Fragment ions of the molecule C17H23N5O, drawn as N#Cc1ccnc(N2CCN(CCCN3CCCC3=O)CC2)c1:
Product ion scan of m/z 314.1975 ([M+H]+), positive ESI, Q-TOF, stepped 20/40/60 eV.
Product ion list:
large: 98.060 [C5H8NO+]	126.092 [C7H12NO+]	314.198 [C17H24N5O+]
medium: 70.065 [C4H8N+]	146.072 [C8H8N3+]
small: 69.034 [C4H5O+]
